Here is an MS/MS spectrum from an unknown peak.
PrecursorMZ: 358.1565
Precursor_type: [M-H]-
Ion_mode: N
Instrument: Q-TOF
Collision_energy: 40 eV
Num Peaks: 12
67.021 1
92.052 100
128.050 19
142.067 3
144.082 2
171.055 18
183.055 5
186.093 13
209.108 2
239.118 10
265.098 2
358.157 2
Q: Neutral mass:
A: 359.1634
Q: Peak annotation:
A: 171.055 C10H7N2O-; 128.050 C9H6N-; 92.052 C6H6N-
Q: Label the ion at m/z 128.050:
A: C9H6N-
Q: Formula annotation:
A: C22H21N3O2
Q: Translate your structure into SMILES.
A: c1ccccc1NC(=O)C1CCN(C(=O)c2ccc3ccccc3n2)CC1
